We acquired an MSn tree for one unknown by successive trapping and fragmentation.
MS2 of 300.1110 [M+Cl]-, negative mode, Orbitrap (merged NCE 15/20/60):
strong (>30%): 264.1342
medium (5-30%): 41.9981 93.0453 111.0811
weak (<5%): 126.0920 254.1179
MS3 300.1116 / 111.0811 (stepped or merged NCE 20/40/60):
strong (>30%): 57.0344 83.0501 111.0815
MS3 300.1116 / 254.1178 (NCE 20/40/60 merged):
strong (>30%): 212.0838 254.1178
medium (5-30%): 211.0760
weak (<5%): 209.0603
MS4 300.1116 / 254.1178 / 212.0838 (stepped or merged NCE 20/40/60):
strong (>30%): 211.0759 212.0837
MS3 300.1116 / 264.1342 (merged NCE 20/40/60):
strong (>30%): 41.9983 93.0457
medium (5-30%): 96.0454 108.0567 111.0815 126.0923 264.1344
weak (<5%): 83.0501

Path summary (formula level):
C13H19ClN3O3-, minus C6H8ClN3O2 gives C7H11O-
C13H19ClN3O3-, minus NO2 gives C13H19ClN2O-, minus C2H4N gives C11H15ClNO-
C13H19ClN3O3-, minus ClH gives C13H18N3O3-
Give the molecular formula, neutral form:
C13H19N3O3
Best-matching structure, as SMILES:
O=C(CCCCCCC(=O)Nc1cccnc1)NO
Give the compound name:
pyroxamide
